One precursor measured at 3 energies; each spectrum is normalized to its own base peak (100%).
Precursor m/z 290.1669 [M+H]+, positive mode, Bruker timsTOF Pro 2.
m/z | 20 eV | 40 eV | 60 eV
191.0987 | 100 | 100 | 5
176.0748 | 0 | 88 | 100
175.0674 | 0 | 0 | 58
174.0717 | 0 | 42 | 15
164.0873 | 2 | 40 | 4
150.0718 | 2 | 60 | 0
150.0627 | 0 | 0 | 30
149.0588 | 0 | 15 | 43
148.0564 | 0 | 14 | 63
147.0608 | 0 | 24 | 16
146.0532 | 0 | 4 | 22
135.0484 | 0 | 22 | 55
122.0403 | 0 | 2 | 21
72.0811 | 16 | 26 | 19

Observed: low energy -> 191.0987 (C11H12FN2+) base peak; high energy -> 176.0748 (C10H9FN2+) base peak.
For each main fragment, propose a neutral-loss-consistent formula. 191.0987 C11H12FN2+; 176.0748 C10H9FN2+; 175.0674 C10H8FN2+; 174.0717 C11H9FN+; 164.0873 C10H11FN+; 147.0608 C10H8F+; 146.0532 C10H7F+; 122.0403 C7H5FN+. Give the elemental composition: C16H20FN3O. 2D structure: CC(C)C(Nc1ccc(F)cc1C#N)C(=O)N1CCCC1.
